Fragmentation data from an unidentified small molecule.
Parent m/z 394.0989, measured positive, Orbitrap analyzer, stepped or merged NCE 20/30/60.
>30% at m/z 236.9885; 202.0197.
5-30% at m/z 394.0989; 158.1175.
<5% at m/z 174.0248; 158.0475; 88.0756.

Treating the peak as [M+H]+ leaves a neutral of 394.0989 - 1.0073 = 393.0916 Da.
83 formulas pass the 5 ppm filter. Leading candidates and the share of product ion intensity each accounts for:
C15H23NO7S2 +0.1 ppm, 100%
C12H19ClF3N3O6 +0.4 ppm, 100%
C13H17F2N5O5S -0.6 ppm, 100%
C18H20ClN3O3S +0.6 ppm, 100%
C10H20N9O2PS2 -0.7 ppm, 100%
Fragment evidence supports C18H20ClN3O3S and C15H23NO7S2 equally; accepted formula C18H20ClN3O3S at +0.6 ppm with RDBE 10.
Diagnostic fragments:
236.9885 C10H6ClN2OS+, loss of C8H15NO2
158.1175 C8H16NO2+, loss of C10H5ClN2OS
88.0756 C4H10NO+, loss of C14H11ClN2O2S
Substructure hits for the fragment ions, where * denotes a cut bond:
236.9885 *C(=O)Nc1cccnc1-c1ccc(Cl)s1
158.1175 *N1CC(C)OC2(CCOC2)C1
The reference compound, CC1CN(C(=O)Nc2cccnc2-c2ccc(Cl)s2)CC2(CCOC2)O1, has the formula C18H20ClN3O3S.
Caveat: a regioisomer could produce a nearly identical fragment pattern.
